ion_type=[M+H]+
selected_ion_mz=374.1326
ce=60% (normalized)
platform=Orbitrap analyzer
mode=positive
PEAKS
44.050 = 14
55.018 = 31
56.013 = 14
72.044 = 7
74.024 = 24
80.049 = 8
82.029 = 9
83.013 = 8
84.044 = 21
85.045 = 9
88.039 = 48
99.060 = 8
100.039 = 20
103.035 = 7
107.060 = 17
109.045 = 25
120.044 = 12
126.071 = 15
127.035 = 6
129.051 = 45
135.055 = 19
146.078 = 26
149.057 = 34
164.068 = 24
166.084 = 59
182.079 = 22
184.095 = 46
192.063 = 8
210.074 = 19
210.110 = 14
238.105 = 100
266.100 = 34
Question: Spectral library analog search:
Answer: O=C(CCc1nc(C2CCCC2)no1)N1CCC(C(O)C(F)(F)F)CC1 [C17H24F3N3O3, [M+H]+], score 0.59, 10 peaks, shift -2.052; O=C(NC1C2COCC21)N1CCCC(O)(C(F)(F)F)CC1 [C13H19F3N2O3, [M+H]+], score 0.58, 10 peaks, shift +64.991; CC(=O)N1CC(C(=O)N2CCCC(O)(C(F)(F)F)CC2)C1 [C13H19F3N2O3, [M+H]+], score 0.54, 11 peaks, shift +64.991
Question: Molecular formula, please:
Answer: C16H18F3N3O4
Question: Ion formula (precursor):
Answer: C16H19F3N3O4+
Question: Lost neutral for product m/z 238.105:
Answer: C6H4N2O2
Question: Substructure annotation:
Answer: amide, alcohol, furan, trifluoromethyl
Question: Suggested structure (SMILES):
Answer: FC(F)(F)C1(O)CCCN(C(=O)CCc2nc(-c3ccoc3)no2)CC1
